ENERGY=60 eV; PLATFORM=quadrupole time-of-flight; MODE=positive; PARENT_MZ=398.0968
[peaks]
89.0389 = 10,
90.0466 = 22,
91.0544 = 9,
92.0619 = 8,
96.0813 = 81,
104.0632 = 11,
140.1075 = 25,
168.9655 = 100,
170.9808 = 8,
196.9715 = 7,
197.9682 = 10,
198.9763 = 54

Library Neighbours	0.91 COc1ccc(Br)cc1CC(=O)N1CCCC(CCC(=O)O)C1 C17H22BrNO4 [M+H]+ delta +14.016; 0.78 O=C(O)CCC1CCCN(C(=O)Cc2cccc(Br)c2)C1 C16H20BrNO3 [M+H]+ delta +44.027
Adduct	[M+H]+
Neutral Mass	397.0889
Formula	C18H24BrNO4
Smiles	COc1ccc(Br)cc1CCC(=O)N1CCCC(CCC(=O)O)C1
